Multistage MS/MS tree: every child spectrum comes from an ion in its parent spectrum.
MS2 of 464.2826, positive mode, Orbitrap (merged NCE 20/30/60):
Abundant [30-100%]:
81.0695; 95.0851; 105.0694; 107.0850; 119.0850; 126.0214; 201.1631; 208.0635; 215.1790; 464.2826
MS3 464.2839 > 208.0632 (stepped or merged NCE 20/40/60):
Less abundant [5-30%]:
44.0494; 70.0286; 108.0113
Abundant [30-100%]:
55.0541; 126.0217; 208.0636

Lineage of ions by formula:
C26H42NO4S+ -(C19H28)-> C7H14NO4S+
{"adduct": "[M+H-2H2O]+", "formula": "C26H45NO6S", "class": "Bile acids, alcohols and derivatives", "np_class": "Terpenoids; Steroids; Cholane steroids", "smiles": "CC12CCC3C(C(O)CC4CC(O)CCC43C)C1CCC2C(C)CCC(=O)NCCS(=O)(=O)O", "main_family": "Hominidae"}
